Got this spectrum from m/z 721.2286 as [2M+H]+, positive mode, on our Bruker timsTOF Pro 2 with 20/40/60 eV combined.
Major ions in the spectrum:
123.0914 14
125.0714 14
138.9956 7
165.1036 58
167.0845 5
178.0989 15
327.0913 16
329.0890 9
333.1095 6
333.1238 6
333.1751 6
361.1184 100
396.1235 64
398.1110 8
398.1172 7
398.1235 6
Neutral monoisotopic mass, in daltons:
360.1102
Deduce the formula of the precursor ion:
C32H35Cl2N12O4+
Interpreted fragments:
125.0714 C6H9N2O+, 123.0914 C7H11N2+
Formula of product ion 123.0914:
C7H11N2+
What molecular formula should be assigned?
C16H17ClN6O2
Rings/DBs:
11
Substructures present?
amide, lactam, benzene ring, pyrrolidine, aryl chloride
Annotation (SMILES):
C1(=O)CC2CCC(CN1)N2C(=O)Cn1nnc(-c2ccc(Cl)cc2)n1
